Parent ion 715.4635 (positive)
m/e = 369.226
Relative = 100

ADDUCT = [2M+Na]+
NEUTRAL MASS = 346.2369
FORMULA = C19H30N4O2
FRAGMENTS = 369.226 C19H30N4NaO2+
RDBE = 7
INSTRUMENT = Bruker timsTOF Pro 2
COLLISION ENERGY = stepped 20/40/60 eV
CCS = 272.3
